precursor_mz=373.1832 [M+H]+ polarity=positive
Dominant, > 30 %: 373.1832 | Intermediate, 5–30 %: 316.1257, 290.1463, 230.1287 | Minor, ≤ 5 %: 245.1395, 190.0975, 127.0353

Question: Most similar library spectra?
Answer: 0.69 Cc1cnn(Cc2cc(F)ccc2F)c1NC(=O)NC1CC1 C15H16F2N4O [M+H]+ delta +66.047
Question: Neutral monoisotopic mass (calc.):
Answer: 372.1762
Question: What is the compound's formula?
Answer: C20H22F2N4O
Question: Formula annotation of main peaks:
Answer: 316.1257 C17H16F2N3O+, 290.1463 C16H18F2N3+, 230.1287 C13H16N3O+
Question: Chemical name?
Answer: N-CYCLOPROPYL-6-(3-{[(3,4-DIFLUOROPHENYL)METHYL]AMINO}PYRROLIDIN-1-YL)PYRIDINE-3-CARBOXAMIDE
Question: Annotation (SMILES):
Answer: O=C(NC1CC1)c1ccc(N2CCC(NCc3ccc(F)c(F)c3)C2)nc1
Question: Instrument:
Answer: Orbitrap ID-X
Question: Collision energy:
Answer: 20% (normalized)
